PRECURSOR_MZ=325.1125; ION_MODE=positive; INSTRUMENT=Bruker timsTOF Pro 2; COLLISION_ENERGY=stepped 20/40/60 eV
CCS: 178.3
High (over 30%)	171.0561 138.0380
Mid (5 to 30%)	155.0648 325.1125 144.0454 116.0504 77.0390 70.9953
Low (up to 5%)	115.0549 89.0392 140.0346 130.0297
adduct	[M+H]+
formula	C17H16N4OS
groups	amide, benzene ring, pyrazole, thiazole
smiles	O=C(NCc1csc(C2CC2)n1)c1c[nH]nc1-c1ccccc1
